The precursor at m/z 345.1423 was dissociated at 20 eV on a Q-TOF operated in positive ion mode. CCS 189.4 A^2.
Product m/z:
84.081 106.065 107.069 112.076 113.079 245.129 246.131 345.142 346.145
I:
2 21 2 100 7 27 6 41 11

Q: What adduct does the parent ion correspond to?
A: [M+H]+
Q: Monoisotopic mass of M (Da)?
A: 344.1348
Q: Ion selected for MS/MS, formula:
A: C16H20F3N2O3+
Q: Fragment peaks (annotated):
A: 245.129 C14H17N2O2+; 112.076 C6H10NO+; 106.065 C7H8N+
Q: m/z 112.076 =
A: C6H10NO+
Q: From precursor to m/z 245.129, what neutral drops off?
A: C2H3F3O
Q: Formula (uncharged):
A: C16H19F3N2O3
Q: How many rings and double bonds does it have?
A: 7
Q: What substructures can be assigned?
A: amide, lactam, benzene ring, trifluoromethyl
Q: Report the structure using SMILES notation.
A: CN1C(=O)CCCC1C(=O)Nc1ccc(COCC(F)(F)F)cc1
Q: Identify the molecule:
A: 1-methyl-6-oxo-N-{4-[(2,2,2-trifluoroethoxy)methyl]phenyl}piperidine-2-carboxamide
